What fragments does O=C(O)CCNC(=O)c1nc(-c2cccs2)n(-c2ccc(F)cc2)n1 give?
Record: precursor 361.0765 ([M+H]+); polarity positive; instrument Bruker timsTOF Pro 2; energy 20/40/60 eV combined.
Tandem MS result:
>30%:
135.036,272.030 [C13H7FN3OS+],289.057 [C13H10FN4OS+],361.077 [C16H14FN4O3S+]
5-30%:
83.030,95.030 [C6H4F+],290.048,301.056 [C14H10FN4OS+],343.067 [C16H12FN4O2S+]
<5%:
123.036,135.002,271.045 [C13H8FN4S+]
CCS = 185.4
